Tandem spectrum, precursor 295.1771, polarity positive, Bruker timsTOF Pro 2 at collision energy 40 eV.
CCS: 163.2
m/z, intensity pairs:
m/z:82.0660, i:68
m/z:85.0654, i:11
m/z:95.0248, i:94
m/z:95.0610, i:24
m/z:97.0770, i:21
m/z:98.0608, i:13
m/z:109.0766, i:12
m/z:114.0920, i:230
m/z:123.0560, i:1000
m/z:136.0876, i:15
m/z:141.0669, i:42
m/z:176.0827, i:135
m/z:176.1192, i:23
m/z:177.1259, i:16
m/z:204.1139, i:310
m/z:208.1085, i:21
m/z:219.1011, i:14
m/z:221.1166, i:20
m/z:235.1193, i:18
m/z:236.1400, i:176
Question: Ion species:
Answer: [M+H]+
Question: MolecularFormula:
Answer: C14H22N4O3
Question: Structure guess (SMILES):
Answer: C1CCC(COC)(C(=O)NC)N1C(=O)c1nccn1CC
